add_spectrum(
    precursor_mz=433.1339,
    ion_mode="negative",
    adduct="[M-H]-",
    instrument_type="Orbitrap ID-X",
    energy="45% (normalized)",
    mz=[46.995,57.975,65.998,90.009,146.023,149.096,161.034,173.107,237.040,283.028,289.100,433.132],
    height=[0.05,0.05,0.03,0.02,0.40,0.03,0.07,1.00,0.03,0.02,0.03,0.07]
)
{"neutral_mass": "434.1413", "candidate_formulas": "C23H22N4O3S (-0.2 ppm), C13H20F2N10O3S (+0.7 ppm), C12H22ClF3N8O4 (+1.6 ppm), C28H19FN2O2 (-4.3 ppm); 111 CHNOPSFCl formulas within 5 ppm", "formula": "C23H22N4O3S", "groups": "thioether, benzene ring, pyrimidine", "smiles": "CSc1nc(Oc2cc(C)cc(C(C)C)c2)cc(-n2[nH]c(=O)c3ccccc3c2=O)n1", "name": "4-hydroxy-2-[6-(3-isopropyl-5-methylphenoxy)-2-(methylsulfanyl)-4-pyrimidinyl]-1(2H)-phthalazinone"}
